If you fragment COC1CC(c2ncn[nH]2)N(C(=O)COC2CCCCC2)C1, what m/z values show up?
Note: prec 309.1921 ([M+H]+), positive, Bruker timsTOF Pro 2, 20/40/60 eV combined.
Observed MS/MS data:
strong (>30%): 227.115 [C9H15N4O3+]
medium (5-30%): 120.057 [C6H6N3+] 132.067 [C5H10NO3+] 137.083 [C6H9N4+] 169.109 [C7H13N4O+] 209.105 [C9H13N4O2+] 309.193 [C15H25N4O3+]
weak (<5%): 70.041 [C2H4N3+] 74.061 [C3H8NO+] 100.076 [C5H10NO+] 195.089 [C8H11N4O2+]
CCS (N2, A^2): 175.5
